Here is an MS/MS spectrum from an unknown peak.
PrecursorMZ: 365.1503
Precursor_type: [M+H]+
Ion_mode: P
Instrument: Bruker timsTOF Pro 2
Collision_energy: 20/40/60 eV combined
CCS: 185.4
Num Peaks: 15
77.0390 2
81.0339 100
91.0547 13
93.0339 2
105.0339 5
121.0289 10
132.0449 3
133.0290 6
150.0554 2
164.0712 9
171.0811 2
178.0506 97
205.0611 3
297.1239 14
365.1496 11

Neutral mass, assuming [M+H]+: 365.1503 - 1.0073 = 364.1430 Da.
97 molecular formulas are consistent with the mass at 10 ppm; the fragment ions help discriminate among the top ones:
C16H23F3N2O2S -0.6 ppm, 99%
C21H20N2O4 +2.0 ppm, 100%
C11H18F2N8O4 +3.1 ppm, 100%
Tie-break: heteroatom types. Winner C21H20N2O4 (+2.0 ppm, RDBE 13); runner-up C11H18F2N8O4 needs more element kinds.
Subformula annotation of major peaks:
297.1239 C17H17N2O3+, loss of C4H4O
178.0506 C9H8NO3+, loss of C12H13NO
121.0289 C7H5O2+, loss of C14H16N2O2
91.0547 C7H7+, loss of C14H14N2O4; benzyl/tropylium
81.0339 C5H5O+, loss of C16H16N2O3
The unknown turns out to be N-benzyl-3-(carbamoylmethoxy)-N-[(furan-2-yl)methyl]benzamide; its formula is C21H20N2O4 and its SMILES is NC(=O)COc1cccc(C(=O)N(Cc2ccccc2)Cc2ccco2)c1.
